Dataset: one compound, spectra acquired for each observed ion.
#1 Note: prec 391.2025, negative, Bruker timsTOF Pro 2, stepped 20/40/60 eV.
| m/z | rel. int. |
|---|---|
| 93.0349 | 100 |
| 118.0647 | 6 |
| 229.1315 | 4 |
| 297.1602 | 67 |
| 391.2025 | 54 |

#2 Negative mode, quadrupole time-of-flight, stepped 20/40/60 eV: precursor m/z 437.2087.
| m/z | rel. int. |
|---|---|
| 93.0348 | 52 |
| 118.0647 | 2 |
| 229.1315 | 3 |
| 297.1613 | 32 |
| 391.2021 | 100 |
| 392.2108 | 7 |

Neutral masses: 392.2098 from 391.2025 as [M-H]-, 392.2105 from 437.2087 as [M+HCOO]-.
MolecularFormula: C24H28N2O3
Fragment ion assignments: from the [M-H]- precursor, 297.1602 C18H21N2O2-; 118.0647 C8H8N-; 93.0349 C6H5O-
Deduced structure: O=C(NCc1ccc(COc2ccccc2)cc1)C1CCN(C(=O)C2CC2)CC1
